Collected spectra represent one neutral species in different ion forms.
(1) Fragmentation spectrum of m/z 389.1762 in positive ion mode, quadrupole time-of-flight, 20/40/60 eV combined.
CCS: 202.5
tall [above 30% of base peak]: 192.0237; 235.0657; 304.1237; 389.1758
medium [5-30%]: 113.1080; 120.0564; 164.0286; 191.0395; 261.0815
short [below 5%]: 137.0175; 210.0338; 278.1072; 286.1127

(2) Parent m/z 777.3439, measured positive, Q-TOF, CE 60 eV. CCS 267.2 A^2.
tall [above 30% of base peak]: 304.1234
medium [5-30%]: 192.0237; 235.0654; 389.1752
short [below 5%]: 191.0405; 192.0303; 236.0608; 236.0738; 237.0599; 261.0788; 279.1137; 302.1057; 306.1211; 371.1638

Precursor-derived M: 388.1689 from 389.1762 as [M+H]+; 388.1683 from 777.3439 as [2M+H]+.
Elemental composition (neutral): C18H24N6O2S
For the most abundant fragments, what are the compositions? from the [2M+H]+ precursor, 389.1752 C18H25N6O2S+, 304.1234 C14H18N5OS+, 235.0654 C10H11N4OS+, 192.0237 C8H6N3OS+
Any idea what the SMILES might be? CC(C(=O)NC1CC1)N1CCN(C(=O)c2csc(-c3cnn(C)c3)n2)CC1
